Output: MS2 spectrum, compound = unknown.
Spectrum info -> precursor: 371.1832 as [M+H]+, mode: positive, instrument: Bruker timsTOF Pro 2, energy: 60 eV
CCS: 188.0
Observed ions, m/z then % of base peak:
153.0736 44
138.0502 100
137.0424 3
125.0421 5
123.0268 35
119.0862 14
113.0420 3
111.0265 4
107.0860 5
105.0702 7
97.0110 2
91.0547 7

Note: [M+H]+ assumed; M = 371.1832 - 1.0073 = 370.1759 Da.
70 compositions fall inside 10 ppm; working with C18H30N2O2S2 (+2.8 ppm; RDBE 5).
Formulas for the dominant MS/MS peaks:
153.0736 C9H13S+, loss of C9H18N2O2S
138.0502 C8H10S+, loss of C10H21N2O2S
137.0424 C8H9S+, loss of C10H22N2O2S
125.0421 C7H9S+, loss of C11H22N2O2S
123.0268 C7H7S+, loss of C11H24N2O2S
119.0862 C9H11+, loss of C9H20N2O2S2
107.0860 C8H11+, loss of C10H20N2O2S2
105.0702 C8H9+, loss of C10H22N2O2S2
91.0547 C7H7+, loss of C11H24N2O2S2
Suggested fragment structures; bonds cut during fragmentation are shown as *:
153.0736 *Cc1ccc(C(C)(C)C)s1
138.0502 *c1ccc(C(C)(C)C)s1
137.0424 *c1ccc(C(C)(C)C)s1
Best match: 4-{1-[(5-tert-butylthiophen-2-yl)methyl]piperidin-4-yl}-1lambda6-thiomorpholine-1,1-dione (C18H30N2O2S2), SMILES CC(C)(C)c1ccc(CN2CCC(N3CCS(=O)(=O)CC3)CC2)s1
